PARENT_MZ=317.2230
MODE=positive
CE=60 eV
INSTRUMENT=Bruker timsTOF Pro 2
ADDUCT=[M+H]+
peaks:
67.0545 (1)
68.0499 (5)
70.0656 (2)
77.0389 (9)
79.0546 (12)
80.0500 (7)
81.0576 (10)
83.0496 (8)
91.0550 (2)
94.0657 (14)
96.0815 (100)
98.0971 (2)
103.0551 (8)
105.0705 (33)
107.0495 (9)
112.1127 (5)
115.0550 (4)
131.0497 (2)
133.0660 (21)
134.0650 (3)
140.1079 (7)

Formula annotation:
C19H28N2O2
Please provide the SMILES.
CCOc1ccc(C2CC2NC(=O)CC2CCN(C)CC2)cc1
